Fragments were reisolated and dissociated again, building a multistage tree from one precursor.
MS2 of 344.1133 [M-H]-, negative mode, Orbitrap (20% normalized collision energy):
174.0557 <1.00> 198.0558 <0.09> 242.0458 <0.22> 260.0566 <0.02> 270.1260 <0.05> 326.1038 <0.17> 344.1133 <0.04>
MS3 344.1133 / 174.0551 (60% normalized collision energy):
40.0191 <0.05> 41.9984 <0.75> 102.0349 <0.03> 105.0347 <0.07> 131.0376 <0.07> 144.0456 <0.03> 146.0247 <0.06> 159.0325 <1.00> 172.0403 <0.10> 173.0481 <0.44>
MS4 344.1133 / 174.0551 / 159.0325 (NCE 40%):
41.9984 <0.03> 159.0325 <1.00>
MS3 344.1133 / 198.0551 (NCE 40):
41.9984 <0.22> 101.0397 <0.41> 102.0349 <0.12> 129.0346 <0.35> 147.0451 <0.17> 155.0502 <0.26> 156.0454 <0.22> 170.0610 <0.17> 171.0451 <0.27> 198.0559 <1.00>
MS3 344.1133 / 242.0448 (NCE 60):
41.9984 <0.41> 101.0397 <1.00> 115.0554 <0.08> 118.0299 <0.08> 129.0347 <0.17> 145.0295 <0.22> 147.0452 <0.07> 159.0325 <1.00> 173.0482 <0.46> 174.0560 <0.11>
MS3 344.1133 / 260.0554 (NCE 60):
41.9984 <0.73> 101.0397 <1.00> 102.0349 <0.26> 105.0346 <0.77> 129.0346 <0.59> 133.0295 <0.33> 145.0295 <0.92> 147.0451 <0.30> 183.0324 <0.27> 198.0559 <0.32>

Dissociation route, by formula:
C18H18NO6-, minus C8H10O4 gives C10H8NO2-, minus CH3 gives C9H5NO2-
C18H18NO6-, minus C6H10O4 gives C12H8NO2-
C18H18NO6-, minus C5H10O2 gives C13H8NO4-
C18H18NO6-, minus C5H8O gives C13H10NO5-
Composition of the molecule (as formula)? C18H19NO6
2D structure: CC1=C(C(=O)OCC2CCCO2)C2(O)C(=O)c3ccccc3C2(O)N1
